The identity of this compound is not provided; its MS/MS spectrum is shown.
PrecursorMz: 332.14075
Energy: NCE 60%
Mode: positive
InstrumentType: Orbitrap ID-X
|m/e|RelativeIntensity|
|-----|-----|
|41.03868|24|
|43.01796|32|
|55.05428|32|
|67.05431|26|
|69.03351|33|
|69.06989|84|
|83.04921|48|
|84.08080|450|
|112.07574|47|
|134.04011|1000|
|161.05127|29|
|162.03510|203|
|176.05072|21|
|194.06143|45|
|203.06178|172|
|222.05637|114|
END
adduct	[M+H]+
formula	C17H18FN3O3
smiles	Cc1oc(-c2ccccc2F)nc1C(=O)NC1C(=O)NCCC1C
